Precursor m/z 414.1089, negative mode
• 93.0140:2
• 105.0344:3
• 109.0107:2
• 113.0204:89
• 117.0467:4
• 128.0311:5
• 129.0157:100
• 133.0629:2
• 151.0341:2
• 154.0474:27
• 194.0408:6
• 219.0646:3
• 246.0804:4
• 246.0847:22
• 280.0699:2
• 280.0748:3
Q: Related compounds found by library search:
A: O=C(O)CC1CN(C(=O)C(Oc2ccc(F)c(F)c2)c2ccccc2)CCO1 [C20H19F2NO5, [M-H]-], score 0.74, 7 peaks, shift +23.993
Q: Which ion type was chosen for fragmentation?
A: [M-H]-
Q: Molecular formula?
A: C21H19F2N3O2S
Q: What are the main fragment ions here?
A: 154.0474 C8H6F2N-, 129.0157 C6H3F2O-, 113.0204 C6H3F2-
Q: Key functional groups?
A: amide, benzene ring, thiazole, aryl fluoride
Q: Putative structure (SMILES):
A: Nc1nc2c(s1)CC(NC(=O)C(Oc1ccc(F)c(F)c1)c1ccccc1)CC2
Q: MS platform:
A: Bruker timsTOF Pro 2
Q: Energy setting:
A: 40 eV
Q: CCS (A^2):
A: 198.2
